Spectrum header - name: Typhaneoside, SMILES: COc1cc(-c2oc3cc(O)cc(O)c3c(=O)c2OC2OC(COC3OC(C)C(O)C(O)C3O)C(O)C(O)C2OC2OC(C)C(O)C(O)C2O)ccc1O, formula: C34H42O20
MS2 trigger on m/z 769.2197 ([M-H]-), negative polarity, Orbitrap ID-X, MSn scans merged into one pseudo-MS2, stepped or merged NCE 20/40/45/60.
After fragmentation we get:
    65.0032=0.120 C4HO-
    107.0139=0.126 C6H3O2-
    151.0036=0.237 C7H3O4-
    199.0400=0.214
    215.0349=0.130
    227.0349=0.137
    243.0297=0.412
    255.0297=0.237 C14H7O5-
    271.0247=0.506 C14H7O6-
    299.0194=0.728 C15H7O7-
    314.0428=1.000 C16H10O7-
    315.0507=0.221 C16H11O7-
